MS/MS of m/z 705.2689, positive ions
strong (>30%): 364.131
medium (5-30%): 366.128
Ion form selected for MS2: [2M+Na]+. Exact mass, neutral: 341.1409. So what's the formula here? C15H23N3O4S. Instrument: Bruker timsTOF Pro 2. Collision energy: stepped 20/40/60 eV. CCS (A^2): 248.2.
